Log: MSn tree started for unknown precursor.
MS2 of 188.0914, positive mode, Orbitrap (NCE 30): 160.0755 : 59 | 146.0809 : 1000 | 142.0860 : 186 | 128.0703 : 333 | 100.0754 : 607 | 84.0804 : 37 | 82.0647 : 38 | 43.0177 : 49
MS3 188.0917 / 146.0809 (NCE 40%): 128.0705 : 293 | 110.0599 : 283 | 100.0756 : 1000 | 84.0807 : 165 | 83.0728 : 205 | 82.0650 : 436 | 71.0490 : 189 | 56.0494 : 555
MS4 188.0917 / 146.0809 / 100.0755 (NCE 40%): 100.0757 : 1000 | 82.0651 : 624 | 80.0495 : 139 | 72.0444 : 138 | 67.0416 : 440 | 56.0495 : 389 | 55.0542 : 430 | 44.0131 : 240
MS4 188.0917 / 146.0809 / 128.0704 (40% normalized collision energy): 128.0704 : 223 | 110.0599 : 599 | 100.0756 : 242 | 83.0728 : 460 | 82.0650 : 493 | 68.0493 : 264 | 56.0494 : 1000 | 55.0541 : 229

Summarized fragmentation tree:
C8H14NO4+, minus C2H2O gives C6H12NO3+, minus CH2O2 gives C5H10NO+
C8H14NO4+, minus C2H2O gives C6H12NO3+, minus H2O gives C6H10NO2+
Adduct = [M+H]+
Formula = C8H13NO4
Smiles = CC(=O)N1CCCC(O)(C(=O)O)C1
